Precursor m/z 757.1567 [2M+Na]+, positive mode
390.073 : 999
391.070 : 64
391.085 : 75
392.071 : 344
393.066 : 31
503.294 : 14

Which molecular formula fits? C18H14ClN5O2. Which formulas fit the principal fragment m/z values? 390.073 C18H14ClN5NaO2+. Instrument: Bruker timsTOF Pro 2. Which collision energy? 20 eV. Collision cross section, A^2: 246.7.
